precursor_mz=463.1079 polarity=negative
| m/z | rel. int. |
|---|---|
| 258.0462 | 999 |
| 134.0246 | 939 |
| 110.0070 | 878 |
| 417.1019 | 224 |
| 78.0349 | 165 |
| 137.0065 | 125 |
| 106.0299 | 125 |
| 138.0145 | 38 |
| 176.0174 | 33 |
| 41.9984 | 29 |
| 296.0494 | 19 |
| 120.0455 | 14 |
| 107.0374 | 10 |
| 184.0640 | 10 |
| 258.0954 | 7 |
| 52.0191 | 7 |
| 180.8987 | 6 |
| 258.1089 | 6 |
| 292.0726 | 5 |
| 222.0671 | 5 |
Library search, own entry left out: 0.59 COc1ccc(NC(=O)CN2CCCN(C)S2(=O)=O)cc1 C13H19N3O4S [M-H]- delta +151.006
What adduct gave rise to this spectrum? [M+HCOO]-
What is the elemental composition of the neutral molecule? C22H18N4O3S
Precursor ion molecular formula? C23H19N4O5S-
Note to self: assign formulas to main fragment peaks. 417.1019 C22H17N4O3S-, 176.0174 C9H6NOS-, 137.0065 C7H5OS-, 134.0246 C7H4NO2-, 110.0070 C5H4NS-, 106.0299 C6H4NO-, 78.0349 C5H4N-
What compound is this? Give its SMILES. O=C(CSc1ccncc1)Nc1ccc(OCc2nnc(-c3ccccc3)o2)cc1
Exam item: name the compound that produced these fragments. N-{4-[(5-PHENYL-1,3,4-OXADIAZOL-2-YL)METHOXY]PHENYL}-2-(PYRIDIN-4-YLSULFANYL)ACETAMIDE
Instrument: Orbitrap ID-X, MSn scans merged into one pseudo-MS2
CE: merged NCE 15/20/40/60
